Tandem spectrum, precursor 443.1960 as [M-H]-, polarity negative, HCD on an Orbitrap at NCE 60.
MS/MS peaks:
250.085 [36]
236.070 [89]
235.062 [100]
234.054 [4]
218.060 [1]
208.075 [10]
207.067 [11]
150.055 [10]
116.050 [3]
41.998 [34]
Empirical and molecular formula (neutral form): C27H28N2O4
Proposed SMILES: CCOc1ccc(C(CNC(=O)c2ccc(OC)cc2)c2c[nH]c3ccccc23)cc1OC
